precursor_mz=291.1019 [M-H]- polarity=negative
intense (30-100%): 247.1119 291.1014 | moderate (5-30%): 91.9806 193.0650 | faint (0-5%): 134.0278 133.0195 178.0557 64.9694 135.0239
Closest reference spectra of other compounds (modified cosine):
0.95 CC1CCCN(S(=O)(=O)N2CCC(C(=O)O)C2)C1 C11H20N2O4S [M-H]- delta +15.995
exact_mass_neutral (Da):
292.1093
Which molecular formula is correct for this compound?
C11H20N2O5S
What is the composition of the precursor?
C11H19N2O5S-
Detected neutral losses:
CO2 (carbon dioxide) to 247.1119
Which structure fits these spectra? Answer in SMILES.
CC1CN(S(=O)(=O)N2CCC(C(=O)O)C2)CC(C)O1
Instrument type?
Bruker timsTOF Pro 2
Collision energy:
20/40/60 eV combined
CCS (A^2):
184.1
